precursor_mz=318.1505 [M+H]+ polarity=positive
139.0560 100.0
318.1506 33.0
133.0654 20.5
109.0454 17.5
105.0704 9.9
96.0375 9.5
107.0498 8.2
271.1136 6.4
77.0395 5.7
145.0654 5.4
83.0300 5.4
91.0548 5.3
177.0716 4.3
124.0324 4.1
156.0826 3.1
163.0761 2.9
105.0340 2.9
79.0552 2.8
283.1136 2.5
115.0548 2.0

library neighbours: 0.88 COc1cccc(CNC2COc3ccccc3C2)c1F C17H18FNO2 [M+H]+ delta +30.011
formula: C18H20FNO3
name: (3-{[(2-fluoro-3-methoxyphenyl)methyl]amino}-3,4-dihydro-2H-1-benzopyran-3-yl)methanol
smiles: c1cccc2c1OCC(CO)(NCc1cccc(OC)c1F)C2
instrument: Bruker timsTOF Pro 2
collision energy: 20/40/60 eV combined
ccs: 171.0
